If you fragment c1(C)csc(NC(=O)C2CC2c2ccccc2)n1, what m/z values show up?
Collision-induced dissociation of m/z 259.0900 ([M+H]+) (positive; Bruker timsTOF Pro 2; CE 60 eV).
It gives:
STRONG at m/z 91.055 [C7H7+]; 115.033 [C4H7N2S+]; 115.055 [C9H7+]; 127.055 [C10H7+].
MEDIUM at m/z 73.011; 77.039 [C6H5+]; 88.022; 101.040 [C8H5+]; 117.071 [C9H9+]; 126.047 [C10H6+].
Ion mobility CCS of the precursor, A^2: 163.8
